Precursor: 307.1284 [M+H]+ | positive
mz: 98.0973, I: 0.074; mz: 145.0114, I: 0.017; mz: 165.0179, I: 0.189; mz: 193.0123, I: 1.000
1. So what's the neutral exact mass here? 306.1202
2. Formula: C16H19FN2OS
3. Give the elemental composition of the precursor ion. C16H20FN2OS+
4. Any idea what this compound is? 4-fluoro-3-methyl-N-(3-methylpiperidin-4-yl)-1-benzothiophene-2-carboxamide
5. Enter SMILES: Cc1c(C(=O)NC2CCNCC2C)sc2cccc(F)c12
6. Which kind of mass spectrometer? Bruker timsTOF Pro 2
7. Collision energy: 40 eV
8. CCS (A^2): 174.4
